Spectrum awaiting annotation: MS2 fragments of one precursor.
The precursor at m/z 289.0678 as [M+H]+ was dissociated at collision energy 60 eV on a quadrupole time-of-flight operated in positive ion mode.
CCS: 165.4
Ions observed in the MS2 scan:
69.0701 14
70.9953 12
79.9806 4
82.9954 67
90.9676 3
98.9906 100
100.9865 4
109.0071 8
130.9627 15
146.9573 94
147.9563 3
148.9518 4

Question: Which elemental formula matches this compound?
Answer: C11H16N2O3S2
Question: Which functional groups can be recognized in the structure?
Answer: amide, sulfonamide, thiophene
Question: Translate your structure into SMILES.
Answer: O=C(CNS(=O)(=O)c1cccs1)NC1CCCC1
